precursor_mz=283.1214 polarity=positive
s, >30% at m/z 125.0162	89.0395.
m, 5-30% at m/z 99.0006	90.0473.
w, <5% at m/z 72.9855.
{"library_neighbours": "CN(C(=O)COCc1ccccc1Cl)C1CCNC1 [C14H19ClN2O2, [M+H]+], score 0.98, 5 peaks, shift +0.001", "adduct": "[M+H]+", "formula": "C14H19ClN2O2", "fragments": "125.0162 C7H6Cl+; 90.0473 C7H6+; 89.0395 C7H5+", "smiles": "CC1CNCCN1C(=O)COCc1ccccc1Cl", "instrument": "Bruker timsTOF Pro 2", "collision_energy": "60 eV"}
